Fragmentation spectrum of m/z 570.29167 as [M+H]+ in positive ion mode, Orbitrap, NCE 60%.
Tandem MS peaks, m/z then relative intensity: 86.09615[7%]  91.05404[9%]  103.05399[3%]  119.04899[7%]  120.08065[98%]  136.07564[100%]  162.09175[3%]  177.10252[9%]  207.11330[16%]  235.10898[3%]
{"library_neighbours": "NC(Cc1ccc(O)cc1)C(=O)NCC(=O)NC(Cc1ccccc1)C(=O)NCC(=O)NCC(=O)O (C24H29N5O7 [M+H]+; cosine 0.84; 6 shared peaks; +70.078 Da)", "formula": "C29H39N5O7", "name": "DADLE", "smiles": "C(=O)(CNC(=O)C(C)NC(=O)C(N)Cc1ccc(O)cc1)NC(Cc1ccccc1)C(=O)NC(CC(C)C)C(=O)O"}
